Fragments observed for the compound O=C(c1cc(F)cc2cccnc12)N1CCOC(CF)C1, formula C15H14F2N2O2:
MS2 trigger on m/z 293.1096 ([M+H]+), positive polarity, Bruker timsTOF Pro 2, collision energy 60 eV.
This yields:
  174.0355,15 (C10H5FNO+)
  154.0404,15
  146.0407,100
  126.0344,50 (C6H5FNO+)
  119.0297,10
  100.0186,6
  99.0233,10
  95.0295,3
  75.0236,2 (C3H4FO+)
Collision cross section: 161.2
